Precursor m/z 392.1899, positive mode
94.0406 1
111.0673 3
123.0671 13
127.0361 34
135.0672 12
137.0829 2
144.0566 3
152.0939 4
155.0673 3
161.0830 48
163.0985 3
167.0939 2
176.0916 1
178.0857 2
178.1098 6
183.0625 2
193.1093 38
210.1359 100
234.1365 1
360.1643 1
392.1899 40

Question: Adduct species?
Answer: [M+H]+
Question: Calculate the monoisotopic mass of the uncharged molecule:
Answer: 391.1820
Question: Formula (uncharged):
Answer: C19H23F2N5O2
Question: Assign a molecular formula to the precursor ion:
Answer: C19H24F2N5O2+
Question: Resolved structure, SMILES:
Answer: COC1CN(c2ccnc(N)n2)CC1NC(=O)CCCc1cc(F)ccc1F
Question: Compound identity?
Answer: rac-N-[(3R,4S)-1-(2-aminopyrimidin-4-yl)-4-methoxypyrrolidin-3-yl]-4-(2,5-difluorophenyl)butanamide
Question: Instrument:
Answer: Bruker timsTOF Pro 2
Question: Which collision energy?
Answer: 40 eV
Question: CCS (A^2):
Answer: 191.7
